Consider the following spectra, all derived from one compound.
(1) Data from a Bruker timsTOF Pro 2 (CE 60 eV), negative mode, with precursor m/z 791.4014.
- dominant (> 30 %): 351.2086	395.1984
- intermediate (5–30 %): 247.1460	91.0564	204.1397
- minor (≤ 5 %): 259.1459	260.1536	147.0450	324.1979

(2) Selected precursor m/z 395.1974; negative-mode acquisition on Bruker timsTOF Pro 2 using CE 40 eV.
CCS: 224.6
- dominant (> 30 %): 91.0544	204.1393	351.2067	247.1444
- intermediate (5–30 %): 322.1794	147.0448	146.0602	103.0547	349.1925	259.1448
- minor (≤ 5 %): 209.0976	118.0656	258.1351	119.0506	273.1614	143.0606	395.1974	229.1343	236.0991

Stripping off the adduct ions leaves 396.2043 from 791.4014 as [2M-H]-; 396.2047 from 395.1974 as [M-H]-.
Formula	C23H28N2O4
Fragments	from the [2M-H]- precursor, 395.1984 C23H27N2O4-; 351.2086 C22H27N2O2-; 247.1460 C14H19N2O2-; 204.1397 C13H18NO-; 91.0564 C7H7-
Smiles	c1cc(C(=O)NC(Cc2ccccc2)C(=O)O)ccc1CN1CC(C)OC(C)C1
